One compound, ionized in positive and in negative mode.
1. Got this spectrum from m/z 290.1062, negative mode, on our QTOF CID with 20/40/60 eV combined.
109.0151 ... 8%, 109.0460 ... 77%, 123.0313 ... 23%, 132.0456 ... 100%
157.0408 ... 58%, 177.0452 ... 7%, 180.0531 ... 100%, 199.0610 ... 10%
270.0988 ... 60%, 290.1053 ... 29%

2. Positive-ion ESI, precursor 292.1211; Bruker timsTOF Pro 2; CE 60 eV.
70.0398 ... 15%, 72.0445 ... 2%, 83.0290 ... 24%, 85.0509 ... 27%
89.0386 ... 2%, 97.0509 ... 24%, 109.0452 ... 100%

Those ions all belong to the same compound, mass 291.1135 from 290.1062 as [M-H]-, 291.1138 from 292.1211 as [M+H]+.
1. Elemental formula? C13H14FN5O2
2. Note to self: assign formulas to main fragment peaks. from the [M+H]+ precursor, 109.0452 C7H6F+; 97.0509 C3H5N4+; 85.0509 C2H5N4+; 70.0398 C2H4N3+
3. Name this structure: 2-{3-[2-(2-fluorophenyl)acetamido]-1H-1,2,4-triazol-1-yl}-N-methylacetamide
4. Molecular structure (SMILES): N(C)C(=O)Cn1cnc(NC(=O)Cc2ccccc2F)n1
